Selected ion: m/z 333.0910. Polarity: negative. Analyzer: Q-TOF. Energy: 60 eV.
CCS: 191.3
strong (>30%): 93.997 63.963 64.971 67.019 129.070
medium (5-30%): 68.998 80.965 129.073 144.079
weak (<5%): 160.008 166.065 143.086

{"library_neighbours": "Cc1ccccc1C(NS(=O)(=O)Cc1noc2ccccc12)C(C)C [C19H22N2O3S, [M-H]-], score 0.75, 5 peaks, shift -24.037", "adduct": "[M-H]-", "candidate_formulas": "C16H18N2O4S (-1.4 ppm), C16H24ClFS2 (-2.8 ppm), C13H25ClF2OS2 (-6.2 ppm), C18H20Cl2N2 (-6.2 ppm); 88 CHNOPSFCl formulas within 10 ppm", "formula": "C16H18N2O4S", "groups": "amide; sulfonamide; benzene ring; furan", "smiles": "CNS(=O)(=O)c1cc(C(=O)NC2CCc3c(C)cccc32)co1"}
